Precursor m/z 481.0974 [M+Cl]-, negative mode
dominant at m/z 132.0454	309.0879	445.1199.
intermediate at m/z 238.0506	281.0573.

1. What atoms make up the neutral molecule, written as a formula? C25H19FN2O5
2. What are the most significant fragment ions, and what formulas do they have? 445.1199 C25H18FN2O5-; 309.0879 C17H13N2O4-; 132.0454 C8H6NO-
3. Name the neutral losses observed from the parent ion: ClH (hydrogen chloride) to 445.1199
4. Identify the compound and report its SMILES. O=C(Cc1ccc(F)cc1)Nc1c(C(=O)Nc2ccc3c(c2)OCCO3)oc2ccccc12
5. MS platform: Orbitrap ID-X
6. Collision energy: merged NCE 20/30/60
